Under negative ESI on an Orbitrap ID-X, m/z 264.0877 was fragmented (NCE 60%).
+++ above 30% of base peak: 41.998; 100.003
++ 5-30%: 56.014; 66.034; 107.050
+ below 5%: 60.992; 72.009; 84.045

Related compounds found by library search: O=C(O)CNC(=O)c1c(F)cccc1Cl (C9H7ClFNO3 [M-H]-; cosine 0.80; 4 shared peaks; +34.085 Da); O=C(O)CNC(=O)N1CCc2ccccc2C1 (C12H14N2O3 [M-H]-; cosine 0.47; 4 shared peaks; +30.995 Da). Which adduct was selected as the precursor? [M-H]-. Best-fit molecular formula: C13H15NO5. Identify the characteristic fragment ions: 41.998 = cyanate. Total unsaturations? 7. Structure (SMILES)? O=C(O)C1C(O)CCN1C(=O)OCc1ccccc1.
